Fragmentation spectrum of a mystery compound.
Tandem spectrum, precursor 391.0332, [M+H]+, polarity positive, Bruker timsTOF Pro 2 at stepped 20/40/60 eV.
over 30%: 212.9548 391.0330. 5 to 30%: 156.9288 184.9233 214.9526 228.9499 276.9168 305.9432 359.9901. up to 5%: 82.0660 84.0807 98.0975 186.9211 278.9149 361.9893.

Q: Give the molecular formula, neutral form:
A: C14H19BrN2O4S
Q: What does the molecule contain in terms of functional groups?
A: secondary amine; sulfonamide; benzene ring; pyrrolidine; aryl bromide
Q: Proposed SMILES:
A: CNCC1CCCN1S(=O)(=O)c1cc2c(cc1Br)OCCO2
